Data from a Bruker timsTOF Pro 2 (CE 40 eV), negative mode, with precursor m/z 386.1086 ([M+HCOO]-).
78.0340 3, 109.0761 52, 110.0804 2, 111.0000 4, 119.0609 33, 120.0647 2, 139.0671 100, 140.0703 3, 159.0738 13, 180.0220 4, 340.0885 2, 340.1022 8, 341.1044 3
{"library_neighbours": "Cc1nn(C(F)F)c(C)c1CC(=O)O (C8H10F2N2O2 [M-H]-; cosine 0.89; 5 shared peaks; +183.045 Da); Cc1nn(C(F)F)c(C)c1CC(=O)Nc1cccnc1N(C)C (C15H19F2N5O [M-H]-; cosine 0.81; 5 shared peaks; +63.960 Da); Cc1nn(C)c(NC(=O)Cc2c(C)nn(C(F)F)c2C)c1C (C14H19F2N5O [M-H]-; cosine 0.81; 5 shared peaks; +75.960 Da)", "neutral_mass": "341.1106", "formula": "C16H18ClF2N3O", "precursor_ion": "C17H19ClF2N3O3-", "smiles": "Cc1nn(C(F)F)c(C)c1CC(=O)NC(C)c1ccc(Cl)cc1", "name": "N-[(1S)-1-(4-chlorophenyl)ethyl]-2-[1-(difluoromethyl)-3,5-dimethyl-1H-pyrazol-4-yl]acetamide"}
